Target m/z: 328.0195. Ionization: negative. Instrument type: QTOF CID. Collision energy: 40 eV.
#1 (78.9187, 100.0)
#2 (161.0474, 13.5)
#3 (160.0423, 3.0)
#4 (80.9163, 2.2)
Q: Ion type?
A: [M-H]-
Q: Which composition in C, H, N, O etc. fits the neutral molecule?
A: C13H16BrNO4
Q: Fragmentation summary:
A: 161.0474 C9H7NO2-, 160.0423 C9H6NO2-, 78.9187 Br-
Q: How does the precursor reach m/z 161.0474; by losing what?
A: C4H8BrO2
Q: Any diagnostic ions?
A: 78.9187 = bromide
Q: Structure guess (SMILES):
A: CC(C)Oc1cc(Br)cc(C(=O)N(C)CC(=O)O)c1
